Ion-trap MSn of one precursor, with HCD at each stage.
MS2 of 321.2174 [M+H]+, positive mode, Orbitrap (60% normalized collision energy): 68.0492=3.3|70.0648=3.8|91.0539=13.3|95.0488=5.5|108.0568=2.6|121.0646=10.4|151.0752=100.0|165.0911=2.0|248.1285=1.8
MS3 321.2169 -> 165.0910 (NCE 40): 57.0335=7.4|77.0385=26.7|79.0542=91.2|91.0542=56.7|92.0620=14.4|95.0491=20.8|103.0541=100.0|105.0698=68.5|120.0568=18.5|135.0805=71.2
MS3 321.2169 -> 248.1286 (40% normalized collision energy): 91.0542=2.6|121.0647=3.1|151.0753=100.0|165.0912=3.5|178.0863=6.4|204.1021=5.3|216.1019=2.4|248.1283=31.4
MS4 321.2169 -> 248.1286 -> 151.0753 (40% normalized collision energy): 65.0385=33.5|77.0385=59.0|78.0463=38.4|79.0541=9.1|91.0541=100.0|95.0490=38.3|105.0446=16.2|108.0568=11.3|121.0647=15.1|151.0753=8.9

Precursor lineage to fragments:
C18H29N2O3+ -(C8H16N2O)-> C10H13O2+
C18H29N2O3+ -(C4H11N)-> C14H18NO3+ -(C5H7NO)-> C9H11O2+
{"formula": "C18H28N2O3", "smiles": "COc1cc(CN2CCC(C(=O)NC(C)(C)C)C2)cc(OC)c1", "name": "N-tert-butyl-1-[(3,5-dimethoxyphenyl)methyl]pyrrolidine-3-carboxamide"}
